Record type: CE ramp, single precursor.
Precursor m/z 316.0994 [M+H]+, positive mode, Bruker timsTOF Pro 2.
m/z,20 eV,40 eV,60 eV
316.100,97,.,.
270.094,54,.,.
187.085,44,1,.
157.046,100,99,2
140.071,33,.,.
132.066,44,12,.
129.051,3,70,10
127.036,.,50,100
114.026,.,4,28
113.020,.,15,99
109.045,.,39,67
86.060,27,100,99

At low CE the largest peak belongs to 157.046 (C8H7F2O+); by high CE, 127.036 (C7H5F2+) is largest.
FRAGMENTS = 270.094 C13H14F2NO3+; 187.085 C8H13NO4+; 157.046 C8H7F2O+; 140.071 C7H10NO2+; 132.066 C5H10NO3+; 129.051 C7H7F2+; 127.036 C7H5F2+; 113.020 C6H3F2+
FORMULA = C14H15F2NO5
SMILES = CC(Oc1ccc(F)c(F)c1)C(=O)N1CCOC(C(=O)O)C1
